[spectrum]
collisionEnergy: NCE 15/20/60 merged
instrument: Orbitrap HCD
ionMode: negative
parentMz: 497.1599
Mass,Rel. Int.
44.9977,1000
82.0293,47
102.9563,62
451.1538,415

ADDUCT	[M+HCOO]-
NEUTRAL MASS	452.1615
FORMULA	C24H25ClN4O3
FRAGMENTS	451.1538 C24H24ClN4O3-; 82.0293 C4H4NO-
GROUPS	amide; aniline nitrogen; benzene ring; piperazine; aryl chloride
SMILES	CC(=O)N1CCN(c2ccccc2CNC(=O)c2c(-c3ccccc3Cl)noc2C)CC1
